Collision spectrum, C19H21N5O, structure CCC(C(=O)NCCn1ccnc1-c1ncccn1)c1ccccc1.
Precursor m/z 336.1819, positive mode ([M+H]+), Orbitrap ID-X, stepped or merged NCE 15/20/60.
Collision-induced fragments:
44.0495:0.03 <C2H6N+>
72.0443:0.02 <C3H6NO+>
91.0541:0.38 <C7H7+>
119.0854:0.11 <C9H11+>
120.0556:0.02 <C6H6N3+>
147.0663:1.00 <C7H7N4+>
161.0835:0.11 <C10H11NO+>
190.1225:0.45 <C12H16NO+>
336.1817:0.22 <C19H22N5O+>
